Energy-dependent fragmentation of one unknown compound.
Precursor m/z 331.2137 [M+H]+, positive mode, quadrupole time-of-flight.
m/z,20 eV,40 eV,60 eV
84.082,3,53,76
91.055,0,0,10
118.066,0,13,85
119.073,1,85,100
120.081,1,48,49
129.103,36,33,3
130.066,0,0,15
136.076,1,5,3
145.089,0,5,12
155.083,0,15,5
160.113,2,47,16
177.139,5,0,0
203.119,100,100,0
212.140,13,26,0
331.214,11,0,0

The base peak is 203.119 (C12H15N2O+) when the collision energy is low and 119.073 (C8H9N+) when it is high.
FRAGMENTS: 212.140 C10H18N3O2+; 203.119 C12H15N2O+; 160.113 C11H14N+; 155.083 C7H11N2O2+; 145.089 C10H11N+; 130.066 C9H8N+; 129.103 C6H13N2O+; 120.081 C8H10N+
FORMULA: C18H26N4O2
SMILES: CC(CNC(=O)NC1CCCCNC1=O)N1CCc2ccccc21
